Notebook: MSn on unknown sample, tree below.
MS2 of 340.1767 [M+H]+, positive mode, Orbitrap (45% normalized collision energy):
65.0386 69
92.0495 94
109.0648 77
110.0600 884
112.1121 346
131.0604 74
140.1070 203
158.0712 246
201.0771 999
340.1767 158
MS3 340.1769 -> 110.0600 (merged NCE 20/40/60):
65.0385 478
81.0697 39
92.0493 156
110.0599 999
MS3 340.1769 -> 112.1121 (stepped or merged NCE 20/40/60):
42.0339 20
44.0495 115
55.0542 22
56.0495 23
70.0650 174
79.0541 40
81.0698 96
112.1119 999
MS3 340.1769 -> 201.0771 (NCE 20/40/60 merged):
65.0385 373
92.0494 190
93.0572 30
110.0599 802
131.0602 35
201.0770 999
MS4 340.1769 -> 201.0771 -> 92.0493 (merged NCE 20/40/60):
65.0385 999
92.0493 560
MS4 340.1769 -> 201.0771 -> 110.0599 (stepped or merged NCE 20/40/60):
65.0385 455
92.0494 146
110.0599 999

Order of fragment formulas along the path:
C18H22N5O2+ -(C12H14N4O)-> C6H8NO+
C18H22N5O2+ -(C11H8N4O2)-> C7H14N+
C18H22N5O2+ -(C8H13NO)-> C10H9N4O+ -(C4H3N3O)-> C6H6N+
C18H22N5O2+ -(C8H13NO)-> C10H9N4O+ -(C4HN3)-> C6H8NO+
- What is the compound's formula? C18H21N5O2
- Write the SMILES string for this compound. CN1C(=O)N(c2ccnn2Cc2ccccn2)C(=O)C12CCCCC2
